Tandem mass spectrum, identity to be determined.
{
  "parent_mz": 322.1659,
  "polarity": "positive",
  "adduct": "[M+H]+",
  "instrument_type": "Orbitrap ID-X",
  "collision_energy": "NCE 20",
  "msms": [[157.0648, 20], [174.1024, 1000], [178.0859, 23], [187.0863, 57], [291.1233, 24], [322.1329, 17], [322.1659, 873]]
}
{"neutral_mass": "321.1590", "precursor_ion": "C18H20N5O+", "fragments": "187.0863 C11H11N2O+, 174.1024 C10H12N3+", "formula": "C18H19N5O", "groups": "benzene ring", "smiles": "CN(c1nc2ccccc2o1)C1CN(c2cc3c(nn2)CCC3)C1"}
